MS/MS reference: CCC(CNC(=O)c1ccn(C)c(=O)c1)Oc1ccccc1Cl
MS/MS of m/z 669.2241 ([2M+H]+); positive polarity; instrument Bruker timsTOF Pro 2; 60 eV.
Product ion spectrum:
80.050,2 C5H6N+ | 108.045,6 C6H6NO+ | 122.060,5 | 136.040,99 C7H6NO2+ | 136.076,5 C8H10NO+ |
151.099,16 | 153.067,54 C7H9N2O2+ | 165.067,23 C8H9N2O2+ | 179.119,7 C10H15N2O+ | 207.114,100 C11H15N2O2+ |
335.116,52 C17H20ClN2O3+
CCS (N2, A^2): 246.1
